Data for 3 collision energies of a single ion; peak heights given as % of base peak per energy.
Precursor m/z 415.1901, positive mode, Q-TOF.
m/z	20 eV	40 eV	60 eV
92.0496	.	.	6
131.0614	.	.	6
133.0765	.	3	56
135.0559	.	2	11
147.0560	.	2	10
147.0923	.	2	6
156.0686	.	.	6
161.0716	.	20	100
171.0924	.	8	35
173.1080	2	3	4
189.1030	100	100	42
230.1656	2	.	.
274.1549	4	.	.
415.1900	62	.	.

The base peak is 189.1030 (C11H13N2O+) when the collision energy is low and 161.0716 (C9H9N2O+) when it is high.
- which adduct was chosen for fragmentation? [M+H]+
- What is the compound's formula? C22H27ClN4O2
- Structure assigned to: N-[(4-chlorophenyl)methyl]-2-{N-ethyl-1-[2-(piperidin-1-yl)pyridin-3-yl]formamido}acetamide
- Propose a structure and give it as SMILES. CCN(CC(=O)NCc1ccc(Cl)cc1)C(=O)c1cccnc1N1CCCCC1
